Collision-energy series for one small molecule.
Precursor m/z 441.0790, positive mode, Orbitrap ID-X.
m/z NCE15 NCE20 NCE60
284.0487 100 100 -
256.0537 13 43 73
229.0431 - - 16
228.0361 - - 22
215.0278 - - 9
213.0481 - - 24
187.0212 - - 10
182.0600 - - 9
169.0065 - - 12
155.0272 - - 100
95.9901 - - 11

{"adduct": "[M+H]+", "fragments": "284.0487 C14H10N3O2S+; 256.0537 C13H10N3OS+", "formula": "C21H17ClN4O3S", "smiles": "COc1ccc(Cl)cc1NC(=O)Cn1nc(-c2ccccc2)c2sc(C)nc2c1=O"}
